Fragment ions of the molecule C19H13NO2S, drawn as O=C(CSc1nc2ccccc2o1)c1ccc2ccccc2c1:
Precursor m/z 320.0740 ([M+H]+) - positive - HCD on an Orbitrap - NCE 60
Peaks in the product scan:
over 30%: 141.070 [C11H9+]; 155.049 [C11H7O+] | 5 to 30%: 145.065; 115.054 | up to 5%: 120.045 [C7H6NO+]; 95.049; 127.055 [C10H7+]; 173.043 [C11H9S+]
